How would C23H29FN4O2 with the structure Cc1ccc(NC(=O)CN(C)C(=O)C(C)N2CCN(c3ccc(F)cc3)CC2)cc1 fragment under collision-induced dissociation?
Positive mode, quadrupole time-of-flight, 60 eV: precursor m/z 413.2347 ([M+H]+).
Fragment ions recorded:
large at m/z 84.081,122.041,150.072,178.091,207.130.
medium at m/z 95.030,135.048,136.056,138.072,163.069,164.088,177.083,192.107,206.122.
small at m/z 109.045,162.072.
